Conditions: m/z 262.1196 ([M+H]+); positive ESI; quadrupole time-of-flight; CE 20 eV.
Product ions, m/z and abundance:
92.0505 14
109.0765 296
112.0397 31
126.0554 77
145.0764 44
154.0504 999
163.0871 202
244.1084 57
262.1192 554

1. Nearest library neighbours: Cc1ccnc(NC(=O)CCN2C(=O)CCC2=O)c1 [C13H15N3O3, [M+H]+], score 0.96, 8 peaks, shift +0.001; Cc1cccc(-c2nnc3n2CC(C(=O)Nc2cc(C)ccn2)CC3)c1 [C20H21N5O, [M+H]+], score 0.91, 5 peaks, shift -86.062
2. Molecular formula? C13H15N3O3
3. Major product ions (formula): 244.1084 C13H14N3O2+, 163.0871 C9H11N2O+, 154.0504 C7H8NO3+, 145.0764 C9H9N2+, 126.0554 C6H8NO2+, 112.0397 C5H6NO2+, 109.0765 C6H9N2+
4. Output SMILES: Cc1cccc(NC(=O)CCN2C(=O)CCC2=O)n1
